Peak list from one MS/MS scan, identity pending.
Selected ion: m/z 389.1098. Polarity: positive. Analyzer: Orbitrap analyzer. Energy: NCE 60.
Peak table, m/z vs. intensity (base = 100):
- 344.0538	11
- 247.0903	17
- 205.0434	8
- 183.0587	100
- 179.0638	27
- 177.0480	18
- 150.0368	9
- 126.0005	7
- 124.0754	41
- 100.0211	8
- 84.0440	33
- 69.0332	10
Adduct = [M+H]+
Formula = C18H20N4O2S2
Smiles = CCC(Sc1nc(=O)cc(C)[nH]1)C(=O)Nc1sc2c(c1C#N)CCCC2
